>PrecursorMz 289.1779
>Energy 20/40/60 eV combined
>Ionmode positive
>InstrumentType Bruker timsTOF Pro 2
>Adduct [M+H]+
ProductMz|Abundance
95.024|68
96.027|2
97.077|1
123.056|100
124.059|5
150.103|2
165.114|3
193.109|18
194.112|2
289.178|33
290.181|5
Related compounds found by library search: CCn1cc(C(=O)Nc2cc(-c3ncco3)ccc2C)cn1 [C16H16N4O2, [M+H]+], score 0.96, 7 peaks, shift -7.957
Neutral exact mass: 288.1699
Empirical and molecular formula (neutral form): C14H20N6O
Formula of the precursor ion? C14H21N6O+
Key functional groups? amide; piperidine; pyrazole
Name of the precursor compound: 1-(1-ethyl-1H-pyrazole-4-carbonyl)-2-(5-methyl-1H-1,2,4-triazol-3-yl)piperidine
Which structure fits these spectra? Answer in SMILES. CCn1cc(C(=O)N2CCCCC2c2n[nH]c(C)n2)cn1
